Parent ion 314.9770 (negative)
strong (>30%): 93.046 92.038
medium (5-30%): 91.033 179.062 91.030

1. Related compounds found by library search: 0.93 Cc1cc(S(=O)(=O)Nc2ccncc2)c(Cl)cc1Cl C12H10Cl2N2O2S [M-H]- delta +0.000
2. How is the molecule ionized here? [M-H]-
3. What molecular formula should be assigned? C12H10Cl2N2O2S
4. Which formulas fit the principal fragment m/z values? 93.046 C5H5N2-; 92.038 C5H4N2-; 91.030 C5H3N2-
5. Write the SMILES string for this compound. Cc1c(Cl)ccc(S(=O)(=O)Nc2ccncc2)c1Cl
6. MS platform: Bruker timsTOF Pro 2
7. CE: 60 eV
8. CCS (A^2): 163.9
